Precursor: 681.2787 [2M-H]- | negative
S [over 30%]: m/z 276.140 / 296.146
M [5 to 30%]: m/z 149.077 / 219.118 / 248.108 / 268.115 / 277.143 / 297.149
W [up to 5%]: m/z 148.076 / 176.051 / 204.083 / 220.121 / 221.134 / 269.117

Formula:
C20H20FNO3
Assigned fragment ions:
276.140 C19H18NO-; 268.115 C17H15FNO-; 248.108 C17H14NO-; 204.083 C12H11FNO-; 149.077 C10H10F-
Translate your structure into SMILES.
O=C(O)Cc1cccc(C(=O)NCC2(c3ccc(F)cc3)CCC2)c1
Instrument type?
Bruker timsTOF Pro 2
Collision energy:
60 eV
CCS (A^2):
254.9
